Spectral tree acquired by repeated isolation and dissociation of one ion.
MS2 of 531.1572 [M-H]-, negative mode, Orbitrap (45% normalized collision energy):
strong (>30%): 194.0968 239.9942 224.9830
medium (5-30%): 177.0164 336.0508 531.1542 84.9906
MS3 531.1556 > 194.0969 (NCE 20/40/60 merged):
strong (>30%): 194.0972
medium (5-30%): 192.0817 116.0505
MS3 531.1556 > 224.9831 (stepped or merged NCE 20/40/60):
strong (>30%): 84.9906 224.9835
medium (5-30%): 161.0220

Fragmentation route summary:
C27H26F3N2O4S- -(C13H14F3NO4S)-> C14H12N-
Formula: C27H27F3N2O4S
Smiles: c1cc(OC(F)(F)F)ccc1S(=O)(=O)NC1CCCC(N2c3ccccc3CCc3ccccc32)C1O
Name: SMAP-2
